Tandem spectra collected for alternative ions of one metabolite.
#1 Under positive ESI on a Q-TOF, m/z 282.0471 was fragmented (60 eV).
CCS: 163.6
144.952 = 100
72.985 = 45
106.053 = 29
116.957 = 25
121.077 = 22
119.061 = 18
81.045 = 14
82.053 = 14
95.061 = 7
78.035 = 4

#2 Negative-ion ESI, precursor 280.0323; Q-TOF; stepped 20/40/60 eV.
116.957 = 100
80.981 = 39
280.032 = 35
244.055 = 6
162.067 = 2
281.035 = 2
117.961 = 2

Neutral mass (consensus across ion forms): 281.0398 from 282.0471 as [M+H]+, 281.0396 from 280.0323 as [M-H]-
Formula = C12H12ClN3OS
Fragments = from the [M+H]+ precursor, 144.952 C5H2ClOS+; 121.077 C7H9N2+; 119.061 C7H7N2+; 116.957 C4H2ClS+; 106.053 C6H6N2+
Name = 5-chloro-N-{5H,6H,7H,8H-imidazo[1,2-a]pyridin-6-yl}thiophene-2-carboxamide
Smiles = O=C(NC1CCc2nccn2C1)c1ccc(Cl)s1
